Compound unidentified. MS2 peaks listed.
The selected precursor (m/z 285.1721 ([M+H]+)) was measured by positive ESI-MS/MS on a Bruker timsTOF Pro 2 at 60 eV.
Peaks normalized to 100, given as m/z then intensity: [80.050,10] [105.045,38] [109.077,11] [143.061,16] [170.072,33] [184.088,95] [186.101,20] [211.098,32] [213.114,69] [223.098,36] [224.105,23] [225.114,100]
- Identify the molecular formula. C16H20N4O
- What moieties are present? methoxy, pyridine, pyrrolidine, pyrimidine
- Report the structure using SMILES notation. COC1CCN(c2nc(-c3ccncc3)nc(C)c2C)C1
- What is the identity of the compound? 4-[(3S)-3-methoxypyrrolidin-1-yl]-5,6-dimethyl-2-(pyridin-4-yl)pyrimidine
